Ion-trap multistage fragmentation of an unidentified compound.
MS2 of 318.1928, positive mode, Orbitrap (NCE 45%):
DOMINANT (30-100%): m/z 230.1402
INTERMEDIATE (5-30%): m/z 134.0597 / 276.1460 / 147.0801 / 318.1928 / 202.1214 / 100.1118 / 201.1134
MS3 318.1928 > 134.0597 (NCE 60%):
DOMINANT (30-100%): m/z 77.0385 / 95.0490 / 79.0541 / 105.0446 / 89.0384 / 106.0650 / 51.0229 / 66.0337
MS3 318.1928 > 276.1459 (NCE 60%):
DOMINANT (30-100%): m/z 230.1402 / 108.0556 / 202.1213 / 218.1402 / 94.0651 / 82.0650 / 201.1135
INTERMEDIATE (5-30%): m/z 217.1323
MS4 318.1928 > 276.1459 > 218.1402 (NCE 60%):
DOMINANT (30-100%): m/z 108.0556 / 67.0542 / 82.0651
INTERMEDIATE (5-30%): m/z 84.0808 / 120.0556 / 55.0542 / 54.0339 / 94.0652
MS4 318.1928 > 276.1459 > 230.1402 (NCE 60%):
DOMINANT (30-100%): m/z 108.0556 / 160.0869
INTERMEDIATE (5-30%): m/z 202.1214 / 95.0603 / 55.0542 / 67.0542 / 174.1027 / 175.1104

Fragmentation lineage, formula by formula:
C16H24N5O2+ -(C3H6)-> C13H18N5O2+ -(C2H2O2)-> C11H16N5+
C16H24N5O2+ -(C3H6)-> C13H18N5O2+ -(CH2O2)-> C12H16N5+
ADDUCT: [M+H]+
FORMULA: C16H23N5O2
SMILES: CC(C)OCC(=O)Nc1c(-c2cnn(C)c2)nc2n1CCCC2
